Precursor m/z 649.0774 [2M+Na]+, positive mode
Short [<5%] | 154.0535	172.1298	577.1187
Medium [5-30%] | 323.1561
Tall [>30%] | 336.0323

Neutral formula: C13H15NO4S2. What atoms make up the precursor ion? C26H30N2NaO8S4+. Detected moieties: carboxylic acid, sulfonamide, benzene ring, thiophene. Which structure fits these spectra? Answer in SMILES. CCN(C(C)C(=O)O)S(=O)(=O)c1csc2ccccc12. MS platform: Bruker timsTOF Pro 2. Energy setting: 40 eV. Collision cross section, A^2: 243.2.
